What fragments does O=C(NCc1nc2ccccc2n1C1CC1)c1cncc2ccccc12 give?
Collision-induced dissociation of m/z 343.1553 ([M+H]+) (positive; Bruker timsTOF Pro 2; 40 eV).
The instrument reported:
strong (>30%): 156.0453 128.0503 171.0924
medium (5-30%): 169.0767
weak (<5%): 143.0611 130.0654 158.0561
